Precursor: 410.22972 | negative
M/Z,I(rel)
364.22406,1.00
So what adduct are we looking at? [M+HCOO]-. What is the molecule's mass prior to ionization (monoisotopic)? 365.2315. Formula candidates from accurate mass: C19H31N3O4 (+0.2 ppm), C12H31N9O2S (-1.7 ppm), C12H28F5N7 (-3.1 ppm), C17H36NO5P (-4.4 ppm), C12H28FN9O3 (+4.4 ppm); 15 CHNOPSFCl formulas within 5 ppm. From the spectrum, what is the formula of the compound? C19H31N3O4. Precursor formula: C20H32N3O6-. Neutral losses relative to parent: CH2O2 (formic acid from the adduct) to 364.22406. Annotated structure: CC1CC(C)(C)CC2(C1)NC(=O)N(CC(=O)NC(C)(CO)C1CC1)C2=O. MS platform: Orbitrap ID-X. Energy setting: 15% (normalized).
